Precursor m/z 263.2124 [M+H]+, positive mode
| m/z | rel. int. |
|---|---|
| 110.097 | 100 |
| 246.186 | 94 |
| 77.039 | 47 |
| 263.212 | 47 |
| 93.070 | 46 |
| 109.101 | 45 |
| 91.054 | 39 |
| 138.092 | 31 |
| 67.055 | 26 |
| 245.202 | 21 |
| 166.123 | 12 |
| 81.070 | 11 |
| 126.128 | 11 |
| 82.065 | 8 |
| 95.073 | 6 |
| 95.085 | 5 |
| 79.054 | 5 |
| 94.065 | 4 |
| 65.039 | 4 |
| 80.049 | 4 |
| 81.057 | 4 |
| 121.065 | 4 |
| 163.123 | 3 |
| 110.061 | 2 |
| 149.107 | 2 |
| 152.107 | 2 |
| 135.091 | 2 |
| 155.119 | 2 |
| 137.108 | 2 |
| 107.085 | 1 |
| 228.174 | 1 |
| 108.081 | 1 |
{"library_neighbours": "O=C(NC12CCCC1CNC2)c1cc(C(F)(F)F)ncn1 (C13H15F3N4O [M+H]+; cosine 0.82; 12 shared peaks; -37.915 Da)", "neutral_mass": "262.2045", "formula": "C16H26N2O", "fragments": "246.186 C16H24NO+; 110.097 C7H12N+; 109.101 C8H13+; 93.070 C7H9+; 77.039 C6H5+", "smiles": "NC1(C(=O)NC2CC3CCCCC32)CC2(CCC2)C1", "name": "rac-2-amino-N-[(1R,6R,7S)-bicyclo[4.2.0]octan-7-yl]spiro[3.3]heptane-2-carboxamide", "instrument": "Bruker timsTOF Pro 2", "collision_energy": "stepped 20/40/60 eV", "ccs": "170.1"}
